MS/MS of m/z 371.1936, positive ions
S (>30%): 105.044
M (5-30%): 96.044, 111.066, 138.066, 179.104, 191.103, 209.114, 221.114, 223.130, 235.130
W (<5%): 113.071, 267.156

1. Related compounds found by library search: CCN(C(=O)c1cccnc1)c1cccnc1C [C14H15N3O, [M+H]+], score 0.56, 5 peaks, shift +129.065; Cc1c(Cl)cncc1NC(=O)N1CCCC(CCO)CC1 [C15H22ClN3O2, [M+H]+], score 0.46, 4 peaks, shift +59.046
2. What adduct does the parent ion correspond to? [M+H]+
3. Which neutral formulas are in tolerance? C17H30N4OS2 (+0.6 ppm), C17H22N8O2 (-0.7 ppm), C14H28F2N4O3S (+3.5 ppm), C16H35ClN2OS2 (-4.3 ppm); 31 CHNOPSFCl formulas within 5 ppm
4. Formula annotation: C17H22N8O2
5. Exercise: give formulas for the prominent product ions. 267.156 C11H19N6O2+; 235.130 C10H15N6O+; 223.130 C9H15N6O+; 221.114 C9H13N6O+; 209.114 C8H13N6O+; 191.103 C8H11N6+; 179.104 C7H11N6+; 105.044 C6H5N2+
6. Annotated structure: C(=NNc1nc(N2CCOCC2)nc(N2CCOCC2)n1)c1ccccn1
7. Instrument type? Orbitrap ID-X
8. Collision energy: 60% (normalized)
